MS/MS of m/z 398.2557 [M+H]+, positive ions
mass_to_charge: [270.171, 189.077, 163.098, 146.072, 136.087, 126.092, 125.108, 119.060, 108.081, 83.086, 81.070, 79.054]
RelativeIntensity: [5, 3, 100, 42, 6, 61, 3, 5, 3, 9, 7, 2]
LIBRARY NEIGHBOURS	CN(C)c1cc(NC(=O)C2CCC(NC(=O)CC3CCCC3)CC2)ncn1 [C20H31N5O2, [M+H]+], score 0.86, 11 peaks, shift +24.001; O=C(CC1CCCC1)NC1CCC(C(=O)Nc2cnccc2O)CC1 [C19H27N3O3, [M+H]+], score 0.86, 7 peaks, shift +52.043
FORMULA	C22H31N5O2
RDBE	10
GROUPS	amide; pyrimidine
SMILES	Cc1[nH]c2ncnc(NC(=O)C3CCC(NC(=O)CC4CCCC4)CC3)c2c1C
INSTRUMENT	Bruker timsTOF Pro 2
COLLISION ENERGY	60 eV
CCS	198.6
